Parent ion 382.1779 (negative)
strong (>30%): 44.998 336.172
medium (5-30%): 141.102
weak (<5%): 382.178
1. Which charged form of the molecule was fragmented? [M+HCOO]-
2. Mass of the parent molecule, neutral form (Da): 337.1802
3. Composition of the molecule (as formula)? C17H24FN3O3
4. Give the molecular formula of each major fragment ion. 336.172 C17H23FN3O3-
5. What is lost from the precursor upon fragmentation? CH2O2 (formic acid from the adduct) to 336.172
6. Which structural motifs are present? amide; urea; benzene ring; piperidine; aryl fluoride
7. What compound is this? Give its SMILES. CCOc1ccc(CNC(=O)N2CCCC(C(=O)NC)C2)cc1F
8. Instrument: Orbitrap ID-X
9. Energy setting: 15% (normalized)
